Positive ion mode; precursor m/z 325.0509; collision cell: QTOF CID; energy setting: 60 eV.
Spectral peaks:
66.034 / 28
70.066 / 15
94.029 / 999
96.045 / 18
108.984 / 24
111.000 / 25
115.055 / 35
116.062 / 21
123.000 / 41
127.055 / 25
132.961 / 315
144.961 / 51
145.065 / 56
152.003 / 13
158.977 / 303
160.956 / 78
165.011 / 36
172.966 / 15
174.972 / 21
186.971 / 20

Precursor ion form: [M+H]+. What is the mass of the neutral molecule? 324.0432. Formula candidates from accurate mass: C15H14Cl2N2O2 (+1.2 ppm), C9H3F3N10O (-2.2 ppm), C8H19Cl2FN4S2 (+7.4 ppm), C8H8ClF3N8O (-7.9 ppm); 113 CHNOPSFCl formulas within 10 ppm. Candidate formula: C15H14Cl2N2O2. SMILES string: c1cc(Cl)c(Cl)cc1OC1CCN(C(=O)c2cc[nH]c2)C1.
